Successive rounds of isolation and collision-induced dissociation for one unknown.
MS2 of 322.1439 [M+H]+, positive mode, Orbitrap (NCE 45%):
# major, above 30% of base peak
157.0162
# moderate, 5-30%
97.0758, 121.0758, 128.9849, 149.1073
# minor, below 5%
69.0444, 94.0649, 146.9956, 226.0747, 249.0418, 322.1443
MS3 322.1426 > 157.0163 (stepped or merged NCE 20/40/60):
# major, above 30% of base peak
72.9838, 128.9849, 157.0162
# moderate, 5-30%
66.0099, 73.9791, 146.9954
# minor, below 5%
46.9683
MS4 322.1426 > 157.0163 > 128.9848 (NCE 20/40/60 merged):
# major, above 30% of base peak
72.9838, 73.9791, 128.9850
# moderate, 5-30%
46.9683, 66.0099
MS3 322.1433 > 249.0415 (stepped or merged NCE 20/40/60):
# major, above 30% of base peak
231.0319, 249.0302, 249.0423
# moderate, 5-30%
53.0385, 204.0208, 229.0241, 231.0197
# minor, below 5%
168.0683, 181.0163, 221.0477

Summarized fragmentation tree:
C15H21ClN5O+ -(C9H15N3)-> C6H6ClN2O+ -(C2H4)-> C4H2ClN2O+
C15H21ClN5O+ -(C5H13)-> C10H8ClN5O+
1. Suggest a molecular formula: C15H20ClN5O
2. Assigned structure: CCn1nccc1C1CCCN1C(=O)c1c(Cl)cnn1CC
3. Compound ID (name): 5-[1-(4-CHLORO-1-ETHYL-1H-PYRAZOLE-5-CARBONYL)PYRROLIDIN-2-YL]-1-ETHYL-1H-PYRAZOLE
